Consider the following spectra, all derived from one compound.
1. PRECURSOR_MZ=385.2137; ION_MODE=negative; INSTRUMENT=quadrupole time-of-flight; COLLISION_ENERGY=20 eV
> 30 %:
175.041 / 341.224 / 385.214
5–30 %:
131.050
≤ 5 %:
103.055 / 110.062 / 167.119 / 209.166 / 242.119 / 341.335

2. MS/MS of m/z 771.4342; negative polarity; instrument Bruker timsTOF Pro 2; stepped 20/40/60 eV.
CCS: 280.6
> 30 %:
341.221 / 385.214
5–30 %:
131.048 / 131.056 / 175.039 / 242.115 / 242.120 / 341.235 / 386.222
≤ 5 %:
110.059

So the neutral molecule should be 386.2210 from 385.2137 as [M-H]-, 386.2207 from 771.4342 as [2M-H]-.
Q: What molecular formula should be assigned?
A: C22H30N2O4
Q: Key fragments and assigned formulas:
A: from the [2M-H]- precursor, 385.214 C22H29N2O4-, 341.221 C21H29N2O2-, 242.120 C15H16NO2-, 175.039 C10H7O3-, 131.048 C9H7O-
Q: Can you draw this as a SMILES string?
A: C1CC(C(=O)N2CCCC(C)C2)CCN1C(=O)CC(C(=O)O)c1ccccc1
